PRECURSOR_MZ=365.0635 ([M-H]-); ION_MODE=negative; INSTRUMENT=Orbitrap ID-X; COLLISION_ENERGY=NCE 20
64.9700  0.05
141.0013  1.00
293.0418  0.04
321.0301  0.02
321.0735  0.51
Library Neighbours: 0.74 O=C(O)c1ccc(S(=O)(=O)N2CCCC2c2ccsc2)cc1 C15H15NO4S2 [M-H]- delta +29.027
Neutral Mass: 366.0708
Candidate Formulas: C16H18N2O4S2 (-0.1 ppm), C8H20ClFN6O3S2 (-0.8 ppm), C16H10N6O5 (-1.3 ppm), C11H10F4N6O4 (+2.2 ppm), C11H19ClN6O2S2 (+2.3 ppm); 80 CHNOPSFCl formulas within 5 ppm
Formula: C16H18N2O4S2
Groups: carboxylic acid; tertiary amine; sulfonamide; benzene ring; piperazine; thiophene
Smiles: C(C(=O)O)(c1ccsc1)N1CCN(S(=O)(=O)c2ccccc2)CC1
